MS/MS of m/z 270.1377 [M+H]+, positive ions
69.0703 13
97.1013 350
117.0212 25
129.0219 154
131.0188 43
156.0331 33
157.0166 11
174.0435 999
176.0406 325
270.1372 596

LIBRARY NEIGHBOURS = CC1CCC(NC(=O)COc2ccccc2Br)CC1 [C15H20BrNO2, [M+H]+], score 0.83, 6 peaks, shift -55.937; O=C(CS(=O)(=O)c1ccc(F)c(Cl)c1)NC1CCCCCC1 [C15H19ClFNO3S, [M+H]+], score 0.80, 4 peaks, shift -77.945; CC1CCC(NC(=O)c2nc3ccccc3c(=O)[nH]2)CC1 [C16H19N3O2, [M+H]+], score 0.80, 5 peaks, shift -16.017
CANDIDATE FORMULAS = C10H23NO5S (+2.7 ppm), C13H20ClN3O (+3.5 ppm), C11H24FNOS2 (+7.8 ppm), C9H24N3O2PS (-8.4 ppm); 17 CHNOPSFCl formulas within 10 ppm
FORMULA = C13H20ClN3O
GROUPS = amide, pyrazole, aryl chloride
SMILES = Cc1c(Cl)cnn1CC(=O)NC1CCCCC1C
INSTRUMENT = Bruker timsTOF Pro 2
COLLISION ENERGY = 20 eV
CCS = 166.3
